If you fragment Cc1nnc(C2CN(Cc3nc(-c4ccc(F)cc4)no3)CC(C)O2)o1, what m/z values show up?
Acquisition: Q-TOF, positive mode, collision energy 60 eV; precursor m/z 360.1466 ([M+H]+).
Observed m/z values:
{82.067, 0.02}[C5H8N+] {83.061, 0.03}[C4H7N2+] {84.046, 0.04}[C4H6NO+] {84.082, 0.13}[C5H10N+] {98.061, 0.03}[C5H8NO+] {99.056, 0.06}[C4H7N2O+] {111.056, 0.26} {112.076, 1.00}[C6H10NO+] {140.072, 0.02} {196.109, 0.02}[C9H14N3O2+]
